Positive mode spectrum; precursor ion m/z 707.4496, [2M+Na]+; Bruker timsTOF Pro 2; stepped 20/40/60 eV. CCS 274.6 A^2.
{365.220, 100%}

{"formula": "C21H30N2O2", "fragments": "365.220 C21H30N2NaO2+"}
